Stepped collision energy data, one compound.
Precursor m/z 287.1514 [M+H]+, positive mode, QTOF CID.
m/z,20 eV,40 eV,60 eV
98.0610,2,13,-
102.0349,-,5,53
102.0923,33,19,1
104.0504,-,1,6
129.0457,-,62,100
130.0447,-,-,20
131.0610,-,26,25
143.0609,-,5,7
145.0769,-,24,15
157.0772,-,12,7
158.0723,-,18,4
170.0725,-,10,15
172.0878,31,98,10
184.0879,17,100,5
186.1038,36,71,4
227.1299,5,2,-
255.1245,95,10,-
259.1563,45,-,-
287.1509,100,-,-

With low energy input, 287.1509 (C15H19N4O2+) is the prominent product ion; with high energy input, 129.0457 (C8H5N2+) is.
{"fragments": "259.1563 C14H19N4O+, 255.1245 C14H15N4O+, 186.1038 C11H12N3+, 184.0879 C11H10N3+, 172.0878 C10H10N3+, 170.0725 C10H8N3+, 158.0723 C9H8N3+, 157.0772 C10H9N2+", "formula": "C15H18N4O2", "smiles": "COCCN1CCN(c2cnc3ccccc3n2)CC1=O"}
